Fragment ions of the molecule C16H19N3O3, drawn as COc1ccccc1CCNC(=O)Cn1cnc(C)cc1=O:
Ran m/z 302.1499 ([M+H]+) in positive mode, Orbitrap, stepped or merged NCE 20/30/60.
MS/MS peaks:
      Mass  Rel. Int. Annotation
   302.150         27 C16H20N3O3+
   152.107         14   C9H14NO+
   151.050        100  C7H7N2O2+
   141.066         13
   135.080         16    C9H11O+
   111.055         14   C5H7N2O+
    84.044         13    C4H6NO+
    55.018         30     C3H3O+
